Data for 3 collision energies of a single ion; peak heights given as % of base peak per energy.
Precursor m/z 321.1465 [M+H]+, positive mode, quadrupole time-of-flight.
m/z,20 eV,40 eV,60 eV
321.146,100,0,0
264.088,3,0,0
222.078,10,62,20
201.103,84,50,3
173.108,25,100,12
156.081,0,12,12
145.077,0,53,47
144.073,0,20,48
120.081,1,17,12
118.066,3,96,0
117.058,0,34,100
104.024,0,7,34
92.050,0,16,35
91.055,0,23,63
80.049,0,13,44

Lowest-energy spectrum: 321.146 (C17H17N6O+) on top. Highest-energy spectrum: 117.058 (C8H7N+) on top.
Q: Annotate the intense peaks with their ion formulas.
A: 222.078 C12H8N5+; 201.103 C12H13N2O+; 173.108 C11H13N2+; 156.081 C11H10N+; 145.077 C9H9N2+; 120.081 C8H10N+; 118.066 C8H8N+; 117.058 C8H7N+
Q: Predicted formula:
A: C17H16N6O
Q: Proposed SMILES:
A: c1cncc(C2C(Nc3cnc(C#N)cn3)CC(=O)N2C2CC2)c1
